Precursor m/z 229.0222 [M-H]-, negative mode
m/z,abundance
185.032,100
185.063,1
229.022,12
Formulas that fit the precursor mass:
C7H10N4OS2 (-0.5 ppm), C7H16ClO2PS (-1.0 ppm), C8H16Cl2OS (-1.8 ppm), C9H5F3N2O2 (-3.6 ppm); 9 CHNOPSFCl formulas within 5 ppm
Deduce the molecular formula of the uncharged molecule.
C9H5F3N2O2
Identify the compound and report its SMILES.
O=C(O)c1ccn2cc(C(F)(F)F)nc2c1
Instrument:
Orbitrap ID-X
CE:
NCE 20
